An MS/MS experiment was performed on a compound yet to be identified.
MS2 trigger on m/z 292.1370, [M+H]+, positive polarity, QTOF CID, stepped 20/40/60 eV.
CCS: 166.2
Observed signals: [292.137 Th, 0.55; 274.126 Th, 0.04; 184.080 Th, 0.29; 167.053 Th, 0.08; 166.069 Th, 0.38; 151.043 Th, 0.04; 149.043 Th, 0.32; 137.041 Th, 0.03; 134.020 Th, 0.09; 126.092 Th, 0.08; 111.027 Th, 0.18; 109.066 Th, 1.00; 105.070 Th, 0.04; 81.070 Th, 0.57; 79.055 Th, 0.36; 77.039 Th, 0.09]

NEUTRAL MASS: 291.1293
PRECURSOR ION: C16H22NO2S+
FRAGMENTS: 166.069 C9H12NS+; 109.066 C7H9O+; 81.070 C6H9+
FORMULA: C16H21NO2S
RDBE: 7
GROUPS: amide; thiophene
SMILES: CC1(CNC(=O)C2C3CCCC32)OCCc2sccc21
